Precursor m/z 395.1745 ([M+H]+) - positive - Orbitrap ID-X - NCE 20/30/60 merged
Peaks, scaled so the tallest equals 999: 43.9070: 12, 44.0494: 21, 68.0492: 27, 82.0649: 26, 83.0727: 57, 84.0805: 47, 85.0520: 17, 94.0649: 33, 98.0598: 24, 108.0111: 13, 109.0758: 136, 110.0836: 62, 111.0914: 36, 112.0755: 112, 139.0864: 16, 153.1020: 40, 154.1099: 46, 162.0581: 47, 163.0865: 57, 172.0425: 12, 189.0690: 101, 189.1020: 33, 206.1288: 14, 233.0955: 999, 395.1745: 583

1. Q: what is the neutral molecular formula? C18H26N4O4S
2. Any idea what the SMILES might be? Cc1nn(CCNC(=O)C2CCN(S(C)(=O)=O)CC2)c(C)c1-c1ccco1
